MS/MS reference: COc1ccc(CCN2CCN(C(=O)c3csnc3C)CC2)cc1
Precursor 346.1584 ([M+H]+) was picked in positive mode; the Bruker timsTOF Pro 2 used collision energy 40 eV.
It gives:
|| Peak m/z || RelativeIntensity || label ||
|| 77.0391 || 40 || C6H5+ ||
|| 79.0547 || 66 || C6H7+ ||
|| 103.0550 || 80 || C8H7+ ||
|| 105.0706 || 323 || C8H9+ ||
|| 120.0576 || 72 ||  ||
|| 126.0018 || 283 || C5H4NOS+ ||
|| 135.0814 || 999 || C9H11O+ ||
CCS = 186.4
